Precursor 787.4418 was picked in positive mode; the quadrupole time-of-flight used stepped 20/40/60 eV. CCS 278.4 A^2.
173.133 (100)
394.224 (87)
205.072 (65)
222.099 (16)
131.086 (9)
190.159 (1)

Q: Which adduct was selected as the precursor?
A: [2M+H]+
Q: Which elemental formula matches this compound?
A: C22H27N5O2
Q: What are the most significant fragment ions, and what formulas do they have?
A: 394.224 C22H28N5O2+; 205.072 C9H9N4O2+; 173.133 C13H17+
Q: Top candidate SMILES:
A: CC(C)c1ccc2c(c1)C(NC(=O)CCc1nc3c(cnn3C)c(=O)[nH]1)CCC2
